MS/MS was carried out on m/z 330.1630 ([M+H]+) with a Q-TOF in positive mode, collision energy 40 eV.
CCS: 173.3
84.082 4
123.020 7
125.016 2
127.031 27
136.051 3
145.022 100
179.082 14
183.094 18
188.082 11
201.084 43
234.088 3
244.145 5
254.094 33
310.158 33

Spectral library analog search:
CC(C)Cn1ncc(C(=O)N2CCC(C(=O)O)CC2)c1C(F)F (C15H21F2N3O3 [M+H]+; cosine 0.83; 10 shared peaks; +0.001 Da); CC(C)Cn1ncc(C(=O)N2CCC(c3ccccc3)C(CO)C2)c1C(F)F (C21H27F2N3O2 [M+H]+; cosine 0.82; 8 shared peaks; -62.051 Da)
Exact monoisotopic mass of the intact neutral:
329.1551
Suggest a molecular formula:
C15H21F2N3O3
Which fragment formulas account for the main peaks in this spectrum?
310.158 C15H21FN3O3+; 254.094 C11H13FN3O3+; 201.084 C9H11F2N2O+; 188.082 C10H10N3O+; 145.022 C5H3F2N2O+; 84.082 C5H10N+
Give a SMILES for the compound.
C(=O)(c1nn(CC(C)C)cc1C(F)F)N1CCCC(C(=O)O)C1
